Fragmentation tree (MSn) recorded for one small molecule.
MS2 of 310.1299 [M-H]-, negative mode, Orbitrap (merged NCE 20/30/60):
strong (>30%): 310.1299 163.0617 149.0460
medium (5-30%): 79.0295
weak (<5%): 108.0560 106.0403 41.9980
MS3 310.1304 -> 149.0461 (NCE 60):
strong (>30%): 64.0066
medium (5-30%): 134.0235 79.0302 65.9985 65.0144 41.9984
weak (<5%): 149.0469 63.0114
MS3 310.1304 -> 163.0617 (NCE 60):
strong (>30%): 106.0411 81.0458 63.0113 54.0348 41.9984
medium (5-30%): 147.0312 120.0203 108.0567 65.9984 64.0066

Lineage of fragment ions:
C16H16N5O2- -(C10H11NO)-> C6H5N4O-
C16H16N5O2- -(C9H9NO)-> C7H7N4O-
1. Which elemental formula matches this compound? C16H17N5O2
2. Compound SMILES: Cc1cc(NC(=O)Cn2cnc3c(cnn3C)c2=O)ccc1C
